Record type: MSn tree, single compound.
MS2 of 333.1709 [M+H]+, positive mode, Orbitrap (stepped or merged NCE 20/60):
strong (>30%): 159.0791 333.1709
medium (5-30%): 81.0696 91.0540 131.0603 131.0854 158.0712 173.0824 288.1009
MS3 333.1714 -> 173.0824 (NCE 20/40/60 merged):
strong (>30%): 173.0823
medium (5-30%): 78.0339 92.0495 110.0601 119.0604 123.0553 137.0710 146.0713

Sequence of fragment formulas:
C20H21N4O+ -(C11H12O)-> C9H9N4+
Determine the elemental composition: C20H20N4O
Which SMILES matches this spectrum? Cc1ccccc1C1(C(=O)NCc2ccc(-n3ccnc3)nc2)CC1
